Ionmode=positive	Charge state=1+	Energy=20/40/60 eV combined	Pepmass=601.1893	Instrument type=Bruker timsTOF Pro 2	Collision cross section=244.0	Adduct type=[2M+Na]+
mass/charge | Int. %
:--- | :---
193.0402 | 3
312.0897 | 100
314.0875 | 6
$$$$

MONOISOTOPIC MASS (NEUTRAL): 289.0997
Candidate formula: C13H15N5OS
Which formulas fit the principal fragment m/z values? 312.0897 C13H15N5NaOS+
Connectivity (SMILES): C=CCNC(=O)CSCc1nnnn1-c1ccccc1
